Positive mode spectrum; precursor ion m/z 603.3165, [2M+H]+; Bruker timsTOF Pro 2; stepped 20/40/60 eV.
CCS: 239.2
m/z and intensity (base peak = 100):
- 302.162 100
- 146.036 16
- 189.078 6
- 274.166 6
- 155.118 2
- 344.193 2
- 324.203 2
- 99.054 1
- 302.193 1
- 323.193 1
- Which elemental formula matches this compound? C15H19N5O2
- Best-matching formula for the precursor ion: C30H39N10O4+
- Give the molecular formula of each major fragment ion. 302.162 C15H20N5O2+; 274.166 C14H20N5O+; 189.078 C9H9N4O+; 146.036 C7H4N3O+
- SMILES: CC(C)CC1C(=O)NCCN1C(=O)c1cnc2cccnn12
- Proper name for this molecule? 4-{imidazo[1,2-b]pyridazine-3-carbonyl}-3-(2-methylpropyl)piperazin-2-one
